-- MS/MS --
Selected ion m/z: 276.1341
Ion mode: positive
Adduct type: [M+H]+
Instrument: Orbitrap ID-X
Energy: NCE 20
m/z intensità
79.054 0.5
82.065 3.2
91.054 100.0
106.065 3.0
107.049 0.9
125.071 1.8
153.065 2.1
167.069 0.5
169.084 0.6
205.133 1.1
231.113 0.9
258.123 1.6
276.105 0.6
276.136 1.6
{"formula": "C14H17N3O3", "smiles": "NC(=O)C1CCC2CN1C(=O)N2OCc1ccccc1"}
